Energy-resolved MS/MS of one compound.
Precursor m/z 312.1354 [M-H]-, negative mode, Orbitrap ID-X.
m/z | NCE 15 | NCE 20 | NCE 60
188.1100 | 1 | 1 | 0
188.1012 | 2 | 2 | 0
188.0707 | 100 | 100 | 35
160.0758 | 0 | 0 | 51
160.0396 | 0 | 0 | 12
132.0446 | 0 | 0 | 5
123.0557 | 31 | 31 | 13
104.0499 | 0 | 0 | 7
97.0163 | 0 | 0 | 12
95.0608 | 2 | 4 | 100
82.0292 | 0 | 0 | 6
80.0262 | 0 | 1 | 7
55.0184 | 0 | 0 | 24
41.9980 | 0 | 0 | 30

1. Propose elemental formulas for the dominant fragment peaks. 160.0758 C10H10NO-, 160.0396 C9H6NO2-, 123.0557 C6H7N2O-, 97.0163 C4H3NO2-, 95.0608 C5H7N2-, 55.0184 C3H3O-, 41.9980 CNO-
2. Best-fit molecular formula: C17H19N3O3
3. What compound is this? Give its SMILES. CC(=NNC(=O)CCC(=O)NCc1ccccc1)c1ccco1
